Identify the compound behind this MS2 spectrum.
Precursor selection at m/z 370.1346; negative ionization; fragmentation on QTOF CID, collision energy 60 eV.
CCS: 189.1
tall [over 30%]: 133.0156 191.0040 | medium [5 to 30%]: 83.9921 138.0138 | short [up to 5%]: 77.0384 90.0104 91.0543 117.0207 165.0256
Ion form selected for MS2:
[M-H]-
Which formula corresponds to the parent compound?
C18H21N5O2S
Predicted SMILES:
CCC(O)CN(Cc1ccccc1)C(=O)Nc1c[nH]nc1-c1nccs1
